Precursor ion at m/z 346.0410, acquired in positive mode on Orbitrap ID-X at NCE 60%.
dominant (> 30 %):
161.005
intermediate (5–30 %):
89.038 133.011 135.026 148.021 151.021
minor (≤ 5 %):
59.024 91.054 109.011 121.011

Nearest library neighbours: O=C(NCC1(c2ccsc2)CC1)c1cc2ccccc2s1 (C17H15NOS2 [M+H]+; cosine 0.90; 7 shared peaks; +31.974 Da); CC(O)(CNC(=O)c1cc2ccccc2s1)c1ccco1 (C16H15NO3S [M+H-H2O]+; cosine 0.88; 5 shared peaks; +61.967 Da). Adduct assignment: [M+H]+. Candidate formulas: C14H5F6N3O (+0.1 ppm), C16H12ClN3O2S (-0.4 ppm), C13H7N5O7 (-2.4 ppm), C12H13FN3O4PS (-3.2 ppm), C10H12F4N3O2PS (+3.8 ppm); 56 CHNOPSFCl formulas within 5 ppm. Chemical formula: C16H12ClN3O2S. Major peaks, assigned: 161.005 C9H5OS+; 135.026 C8H7S+; 133.011 C8H5S+. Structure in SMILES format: O=C(NNC(=O)c1csc2ccccc12)Nc1cccc(Cl)c1.
